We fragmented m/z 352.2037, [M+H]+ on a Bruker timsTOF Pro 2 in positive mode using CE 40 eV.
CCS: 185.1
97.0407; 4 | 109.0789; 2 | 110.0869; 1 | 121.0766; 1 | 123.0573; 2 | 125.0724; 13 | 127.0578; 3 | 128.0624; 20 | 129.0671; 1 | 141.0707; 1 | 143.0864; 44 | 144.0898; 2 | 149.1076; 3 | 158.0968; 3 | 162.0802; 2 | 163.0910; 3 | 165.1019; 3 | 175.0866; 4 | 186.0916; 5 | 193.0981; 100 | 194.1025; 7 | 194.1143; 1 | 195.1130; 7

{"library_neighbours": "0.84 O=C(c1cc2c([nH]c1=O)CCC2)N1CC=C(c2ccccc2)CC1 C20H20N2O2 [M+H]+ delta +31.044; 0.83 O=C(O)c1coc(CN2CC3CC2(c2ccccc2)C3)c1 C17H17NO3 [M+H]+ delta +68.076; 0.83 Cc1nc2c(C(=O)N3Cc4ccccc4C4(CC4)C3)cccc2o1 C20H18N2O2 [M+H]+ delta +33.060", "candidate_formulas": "C15H27F2N3O4 (-1.5 ppm), C16H31FNO4P (-3.0 ppm), C18H29N3O2S (-4.6 ppm), C21H25N3O2 (+5.0 ppm), C13H24F3N7O (-8.6 ppm); 33 CHNOPSFCl formulas within 10 ppm", "formula": "C21H25N3O2", "fragments": "195.1130 C10H15N2O2+; 193.0981 C10H13N2O2+; 143.0864 C11H11+; 128.0624 C10H8+; 125.0724 C6H9N2O+", "groups": "amide; benzene ring; imidazole", "smiles": "CCn1ccnc1C1OCCC1C(=O)N1Cc2ccccc2C2(CC2)C1"}
